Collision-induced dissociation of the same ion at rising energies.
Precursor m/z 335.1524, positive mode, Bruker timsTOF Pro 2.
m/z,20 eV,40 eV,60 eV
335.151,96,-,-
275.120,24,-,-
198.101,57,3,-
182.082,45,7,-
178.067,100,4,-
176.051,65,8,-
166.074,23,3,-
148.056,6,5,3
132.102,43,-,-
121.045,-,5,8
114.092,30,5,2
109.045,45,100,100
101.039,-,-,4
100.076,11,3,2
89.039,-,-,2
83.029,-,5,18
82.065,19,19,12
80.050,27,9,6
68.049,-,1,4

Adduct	[M+H]+
Fragments	132.102 C6H14NO2+, 114.092 C6H12NO+, 109.045 C7H6F+, 100.076 C5H10NO+, 82.065 C5H8N+, 80.050 C5H6N+
Formula	C16H19FN4O3
Smiles	COC1CC(CO)N(C(=O)c2cn(Cc3cccc(F)c3)nn2)C1
